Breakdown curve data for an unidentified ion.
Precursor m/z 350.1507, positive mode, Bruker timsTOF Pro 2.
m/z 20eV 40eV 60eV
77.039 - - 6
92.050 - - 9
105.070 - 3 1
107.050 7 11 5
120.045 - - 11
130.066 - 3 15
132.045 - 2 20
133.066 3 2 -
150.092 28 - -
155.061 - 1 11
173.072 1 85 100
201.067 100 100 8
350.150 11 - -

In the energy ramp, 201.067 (C11H9N2O2+) starts as the base peak and 173.072 (C10H9N2O+) ends as it.
ADDUCT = [M+H]+
FRAGMENTS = 201.067 C11H9N2O2+; 173.072 C10H9N2O+; 155.061 C10H7N2+; 150.092 C9H12NO+; 132.045 C8H6NO+; 130.066 C9H8N+; 107.050 C7H7O+
FORMULA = C20H19N3O3
SMILES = O=C(CCc1nc2ccccc2c(=O)[nH]1)N1CC(Oc2ccccc2)C1
